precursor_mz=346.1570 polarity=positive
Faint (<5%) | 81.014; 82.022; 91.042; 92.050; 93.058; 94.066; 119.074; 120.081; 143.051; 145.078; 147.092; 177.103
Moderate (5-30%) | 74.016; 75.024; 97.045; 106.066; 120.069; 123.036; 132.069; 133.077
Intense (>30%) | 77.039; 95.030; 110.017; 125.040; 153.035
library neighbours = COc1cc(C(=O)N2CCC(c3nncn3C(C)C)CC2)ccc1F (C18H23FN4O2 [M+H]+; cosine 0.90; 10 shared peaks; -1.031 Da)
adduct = [M+H]+
candidate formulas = C9H22F2N7O3P (+2.2 ppm), C15H27ClF3NS (-2.2 ppm), C18H20FN3O3 (+2.5 ppm); 58 CHNOPSFCl formulas within 10 ppm
formula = C18H20FN3O3
precursor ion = C18H21FN3O3+
smiles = COc1cc(C(=O)NCc2cccc(N3CCOCC3)n2)ccc1F
instrument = Bruker timsTOF Pro 2
collision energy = 60 eV
ccs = 183.1
